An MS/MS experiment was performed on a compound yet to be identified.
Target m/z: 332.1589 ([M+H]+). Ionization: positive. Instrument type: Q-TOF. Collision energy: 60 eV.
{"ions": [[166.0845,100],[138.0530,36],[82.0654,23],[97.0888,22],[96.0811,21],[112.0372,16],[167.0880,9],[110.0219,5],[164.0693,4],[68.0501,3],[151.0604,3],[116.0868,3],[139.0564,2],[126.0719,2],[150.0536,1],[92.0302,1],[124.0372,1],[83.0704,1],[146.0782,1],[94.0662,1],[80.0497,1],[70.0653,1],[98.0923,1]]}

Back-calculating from [M+H]+, 332.1589 - 1.0073 yields a neutral mass of 331.1516 Da.
Mass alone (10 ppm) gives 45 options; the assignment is C15H20F3N3O2, error +2.6 ppm, RDBE 6.
Product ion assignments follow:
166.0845 C7H11F3N+, loss of C8H10N2O2
138.0530 C5H7F3N+, loss of C10H14N2O2
97.0888 C6H11N+, loss of C9H10F3N2O2
96.0811 C6H10N+, loss of C9H11F3N2O2
82.0654 C5H8N+, loss of C10H13F3N2O2
Each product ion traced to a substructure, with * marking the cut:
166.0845 *C1CCC(C(F)(F)F)N(C)C1
97.0888 *C1CCC(*)N(C)C1
96.0811 *C1CCC(*)N(C)C1
Solution: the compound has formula C15H20F3N3O2 and SMILES CN1CC(NC(=O)c2coc(CC3CC3)n2)CCC1C(F)(F)F.
